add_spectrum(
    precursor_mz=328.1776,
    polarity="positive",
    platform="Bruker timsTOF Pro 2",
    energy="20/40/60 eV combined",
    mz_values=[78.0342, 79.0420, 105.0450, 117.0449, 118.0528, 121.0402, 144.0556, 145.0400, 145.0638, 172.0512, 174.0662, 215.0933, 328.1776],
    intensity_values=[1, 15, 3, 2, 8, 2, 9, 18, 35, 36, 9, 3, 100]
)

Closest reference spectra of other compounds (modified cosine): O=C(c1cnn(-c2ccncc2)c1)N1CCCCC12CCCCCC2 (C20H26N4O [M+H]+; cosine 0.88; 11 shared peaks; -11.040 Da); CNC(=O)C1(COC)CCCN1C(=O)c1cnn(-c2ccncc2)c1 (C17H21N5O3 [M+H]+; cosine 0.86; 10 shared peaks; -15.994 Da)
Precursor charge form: [M+H]+
Anyone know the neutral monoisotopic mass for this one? 327.1695
Which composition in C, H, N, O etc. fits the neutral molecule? C17H21N5O2
Determine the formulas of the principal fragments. 174.0662 C9H8N3O+, 172.0512 C9H6N3O+, 79.0420 C5H5N+
What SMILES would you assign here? CC(C)CC1C(=O)NCCN1C(=O)c1cnn(-c2ccncc2)c1
